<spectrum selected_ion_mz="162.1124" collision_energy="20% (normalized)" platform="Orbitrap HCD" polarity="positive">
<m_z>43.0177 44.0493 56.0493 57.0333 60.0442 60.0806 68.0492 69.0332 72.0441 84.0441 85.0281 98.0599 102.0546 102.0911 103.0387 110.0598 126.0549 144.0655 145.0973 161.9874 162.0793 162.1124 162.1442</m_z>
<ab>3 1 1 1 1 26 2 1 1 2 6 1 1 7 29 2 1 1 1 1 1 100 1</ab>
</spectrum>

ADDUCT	[M]+
PRECURSOR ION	C7H16NO3+
FRAGMENTS	103.0387 C4H7O3+; 102.0911 C5H12NO+; 85.0281 C4H5O2+; 60.0806 C3H10N+
DIAGNOSTIC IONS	85.0281 = acylcarnitine marker, 60.0806 = protonated trimethylamine
FORMULA	C7H16NO3+
CLASS	Organonitrogen compounds / Quaternary ammonium salts
NP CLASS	Fatty acids > Fatty esters
GROUPS	carboxylic acid; alcohol; quaternary ammonium
SMILES	C[N+](C)(C)CC(O)CC(=O)O
NAME	L-carnitine
